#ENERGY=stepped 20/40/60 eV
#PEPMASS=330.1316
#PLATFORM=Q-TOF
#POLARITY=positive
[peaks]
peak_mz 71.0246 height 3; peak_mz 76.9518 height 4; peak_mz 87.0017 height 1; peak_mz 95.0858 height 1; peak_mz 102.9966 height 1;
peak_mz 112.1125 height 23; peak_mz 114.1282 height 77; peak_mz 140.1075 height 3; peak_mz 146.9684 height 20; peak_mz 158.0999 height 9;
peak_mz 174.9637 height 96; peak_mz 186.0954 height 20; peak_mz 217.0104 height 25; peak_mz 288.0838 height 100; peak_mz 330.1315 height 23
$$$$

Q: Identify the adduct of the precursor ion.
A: [M+H]+
Q: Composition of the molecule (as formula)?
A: C14H23N3O2S2
Q: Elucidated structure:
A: CC(C)Oc1nnc(SCC(=O)N2CCCCCCC2)s1
